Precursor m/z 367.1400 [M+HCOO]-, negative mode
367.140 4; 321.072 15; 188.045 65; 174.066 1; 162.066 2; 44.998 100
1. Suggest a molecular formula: C18H18N4O2
2. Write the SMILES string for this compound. C(NC(=O)NCCc1ccccc1)c1nccnc1-c1ccoc1
3. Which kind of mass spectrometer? Orbitrap ID-X
4. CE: NCE 15%
